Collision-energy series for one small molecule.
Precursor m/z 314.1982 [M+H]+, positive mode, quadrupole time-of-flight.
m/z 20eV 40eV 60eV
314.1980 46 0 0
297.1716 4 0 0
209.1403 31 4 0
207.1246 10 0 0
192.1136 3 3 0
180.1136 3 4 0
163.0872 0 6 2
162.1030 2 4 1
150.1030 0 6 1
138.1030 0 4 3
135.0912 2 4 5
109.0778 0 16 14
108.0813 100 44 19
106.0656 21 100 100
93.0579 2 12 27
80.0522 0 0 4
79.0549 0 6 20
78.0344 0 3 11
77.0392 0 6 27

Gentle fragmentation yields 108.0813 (C7H10N+) as the main ion, while stronger fragmentation makes 106.0656 (C7H8N+) the main ion.
1. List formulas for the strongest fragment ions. 209.1403 C10H17N4O+; 109.0778 C6H9N2+; 108.0813 C7H10N+; 106.0656 C7H8N+; 93.0579 C6H7N+; 78.0344 C5H4N+; 77.0392 C6H5+
2. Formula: C17H23N5O
3. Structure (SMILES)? Cc1ncccc1CN1CC(C(N)=O)C(c2cnn(C)c2C)C1
